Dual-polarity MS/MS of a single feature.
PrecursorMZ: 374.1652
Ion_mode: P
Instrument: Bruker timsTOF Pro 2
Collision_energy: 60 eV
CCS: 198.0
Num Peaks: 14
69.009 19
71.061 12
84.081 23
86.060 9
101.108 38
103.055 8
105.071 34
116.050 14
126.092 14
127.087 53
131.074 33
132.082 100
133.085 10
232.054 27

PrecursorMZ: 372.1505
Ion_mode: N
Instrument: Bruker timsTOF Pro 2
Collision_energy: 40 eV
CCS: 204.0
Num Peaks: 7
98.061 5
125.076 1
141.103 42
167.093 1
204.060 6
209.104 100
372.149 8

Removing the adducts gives 373.1579 from 374.1652 as [M+H]+; 373.1578 from 372.1505 as [M-H]-.
What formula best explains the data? C18H23N5O2S
Propose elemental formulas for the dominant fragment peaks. from the [M-H]- precursor, 204.060 C10H10N3S-, 141.103 C7H13N2O-, 98.061 C5H8NO-
Proposed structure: CC(=O)N1CCN(C(=O)Nc2nnc(-c3cc(C)cc(C)c3)s2)C(C)C1
